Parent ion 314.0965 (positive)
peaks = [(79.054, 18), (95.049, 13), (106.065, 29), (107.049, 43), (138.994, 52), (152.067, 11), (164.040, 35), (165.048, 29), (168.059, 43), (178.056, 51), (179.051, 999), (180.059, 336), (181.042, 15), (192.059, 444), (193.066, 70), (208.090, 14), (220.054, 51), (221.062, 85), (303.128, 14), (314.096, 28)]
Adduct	[M+H]+
Candidate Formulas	C16H12F5N (+0.7 ppm), C16H15N3O2S (+2.3 ppm), C14H17FNO4P (+4.2 ppm); 25 CHNOPSFCl formulas within 5 ppm
Formula	C16H15N3O2S
Smiles	Cc1cc(C)c2sc(NC(=O)COc3ccccc3)nc2n1
Instrument	Orbitrap ID-X
Collision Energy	NCE 45%
